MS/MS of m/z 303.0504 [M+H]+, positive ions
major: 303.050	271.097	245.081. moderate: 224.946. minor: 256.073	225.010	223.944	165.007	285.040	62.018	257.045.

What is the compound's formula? C15H10O7
How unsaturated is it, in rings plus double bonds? 11
npclassifier: Shikimates and Phenylpropanoids > Flavonoids
Enter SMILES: O=C1C(=Cc2cc(O)c(O)c(O)c2)Oc2cc(O)cc(O)c21
Molecule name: Bracteatin
The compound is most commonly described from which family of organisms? Rubiaceae
Which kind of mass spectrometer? Orbitrap ID-X
CE: NCE 20%
